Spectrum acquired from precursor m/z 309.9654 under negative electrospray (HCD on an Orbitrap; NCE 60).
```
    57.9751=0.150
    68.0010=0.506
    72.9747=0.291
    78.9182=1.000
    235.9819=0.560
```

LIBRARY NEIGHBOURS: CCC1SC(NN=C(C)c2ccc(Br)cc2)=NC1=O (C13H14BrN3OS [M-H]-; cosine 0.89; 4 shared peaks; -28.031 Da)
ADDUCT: [M-H]-
NEUTRAL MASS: 310.9728
FORMULA: C11H10BrN3OS
DIAGNOSTIC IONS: 78.9182 = bromide
GROUPS: thioether, benzene ring, aryl bromide
SMILES: CC(=NNC1=NC(=O)CS1)c1ccc(Br)cc1
